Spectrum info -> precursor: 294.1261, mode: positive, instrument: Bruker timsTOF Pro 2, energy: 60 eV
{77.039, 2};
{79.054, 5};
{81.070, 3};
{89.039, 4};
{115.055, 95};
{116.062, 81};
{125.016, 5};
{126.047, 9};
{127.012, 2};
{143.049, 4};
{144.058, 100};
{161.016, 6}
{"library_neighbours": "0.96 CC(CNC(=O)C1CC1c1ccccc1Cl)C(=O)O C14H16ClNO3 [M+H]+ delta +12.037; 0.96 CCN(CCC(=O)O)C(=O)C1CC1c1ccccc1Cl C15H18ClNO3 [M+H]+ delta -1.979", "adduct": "[M+H]+", "neutral_mass": "293.1183", "formula": "C16H20ClNO2", "smiles": "O=C(NCCC1CCCO1)C1CC1c1ccc(Cl)cc1", "name": "2-(4-chlorophenyl)-N-[2-(oxolan-2-yl)ethyl]cyclopropane-1-carboxamide"}
